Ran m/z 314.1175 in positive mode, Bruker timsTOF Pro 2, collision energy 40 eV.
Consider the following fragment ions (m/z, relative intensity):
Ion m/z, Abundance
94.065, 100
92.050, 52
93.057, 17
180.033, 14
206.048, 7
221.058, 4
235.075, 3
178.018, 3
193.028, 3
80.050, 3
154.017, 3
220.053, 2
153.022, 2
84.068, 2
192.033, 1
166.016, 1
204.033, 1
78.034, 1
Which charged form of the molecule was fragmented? [M+H]+
MONOISOTOPIC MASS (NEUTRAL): 313.1094
Which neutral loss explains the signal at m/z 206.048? C6H8N2
Formula: C16H16ClN5
Contained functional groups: tertiary amine, nitrile, pyridine, piperazine, aryl chloride
Propose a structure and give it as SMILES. N#Cc1cnc(N2CCN(Cc3cccnc3)CC2)c(Cl)c1
